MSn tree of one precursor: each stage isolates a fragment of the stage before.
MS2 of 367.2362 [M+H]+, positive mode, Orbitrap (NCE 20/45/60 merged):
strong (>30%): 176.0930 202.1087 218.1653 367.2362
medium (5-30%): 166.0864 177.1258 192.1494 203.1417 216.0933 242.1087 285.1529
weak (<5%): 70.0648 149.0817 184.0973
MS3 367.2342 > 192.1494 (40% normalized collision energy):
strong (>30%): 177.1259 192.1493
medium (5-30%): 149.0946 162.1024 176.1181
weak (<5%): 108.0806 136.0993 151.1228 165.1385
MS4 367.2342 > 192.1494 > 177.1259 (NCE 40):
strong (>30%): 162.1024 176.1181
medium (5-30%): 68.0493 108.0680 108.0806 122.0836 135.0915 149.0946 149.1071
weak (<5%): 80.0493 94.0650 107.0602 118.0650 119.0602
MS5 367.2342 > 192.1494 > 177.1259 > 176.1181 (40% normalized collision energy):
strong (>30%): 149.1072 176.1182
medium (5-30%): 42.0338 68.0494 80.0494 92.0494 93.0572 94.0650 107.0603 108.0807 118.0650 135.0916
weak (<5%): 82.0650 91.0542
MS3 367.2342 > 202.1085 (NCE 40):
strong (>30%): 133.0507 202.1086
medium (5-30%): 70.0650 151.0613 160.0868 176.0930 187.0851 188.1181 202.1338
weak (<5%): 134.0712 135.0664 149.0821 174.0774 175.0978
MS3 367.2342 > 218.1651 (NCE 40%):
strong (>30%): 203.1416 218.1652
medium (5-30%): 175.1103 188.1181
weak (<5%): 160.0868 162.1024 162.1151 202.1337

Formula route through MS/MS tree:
C19H27N8+ -(C8H9N5)-> C11H18N3+ -(CH3)-> C10H15N3+ -(H)-> C10H14N3+
C19H27N8+ -(C9H15N3)-> C10H12N5+
C19H27N8+ -(C6H7N5)-> C13H20N3+
Formula	C19H26N8
Smiles	Cc1nc(N2CCN(c3ncnc4ncn(C)c34)CC2)cc(C(C)(C)C)n1
Name	6-[4-(6-tert-butyl-2-methylpyrimidin-4-yl)piperazin-1-yl]-7-methyl-7H-purine
